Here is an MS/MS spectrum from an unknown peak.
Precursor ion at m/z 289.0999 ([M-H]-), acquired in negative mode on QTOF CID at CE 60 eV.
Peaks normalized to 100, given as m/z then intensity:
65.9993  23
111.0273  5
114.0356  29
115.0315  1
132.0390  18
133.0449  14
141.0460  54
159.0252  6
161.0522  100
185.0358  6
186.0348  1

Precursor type [M-H]-; M(neutral) = 289.0999 + 1.0073 = 290.1072 Da.
41 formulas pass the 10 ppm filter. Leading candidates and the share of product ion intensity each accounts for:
C8H15FN8OS -0.6 ppm, 98%
C15H15FN2O3 +1.7 ppm, 97%
C15H18N2O2S -5.9 ppm, 97%
C8H12F2N8O2 +7.1 ppm, 100%
Fragment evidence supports C15H15FN2O3 and C8H12F2N8O2 equally; accepted formula C15H15FN2O3 at +1.7 ppm with RDBE 9.
My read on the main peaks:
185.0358 C10H5N2O2-, loss of C5H9FO
161.0522 C9H6FN2-, loss of C6H8O3
141.0460 C9H5N2-, loss of C6H9FO3
For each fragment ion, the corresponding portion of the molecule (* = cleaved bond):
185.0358 *OC(=O)c1c[nH]nc1-c1ccccc1*
161.0522 *c1c[nH]nc1-c1ccccc1F
141.0460 *c1ccccc1-c1n[nH]cc1*
The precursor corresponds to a C15H15FN2O3 species with structure [nH]1cc(C(=O)OC2CCOCC2)c(-c2ccccc2F)n1.
